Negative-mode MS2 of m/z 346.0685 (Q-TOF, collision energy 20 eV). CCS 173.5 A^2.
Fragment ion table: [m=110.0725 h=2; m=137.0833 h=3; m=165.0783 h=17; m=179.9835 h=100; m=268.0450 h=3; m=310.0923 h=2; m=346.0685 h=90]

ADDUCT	[M-H]-
NEUTRAL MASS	347.0761
FORMULA	C13H13ClF3N5O
GROUPS	amide, pyridine, trifluoromethyl, aryl chloride
SMILES	CC(C)n1ncnc1CNC(=O)c1ncc(C(F)(F)F)cc1Cl
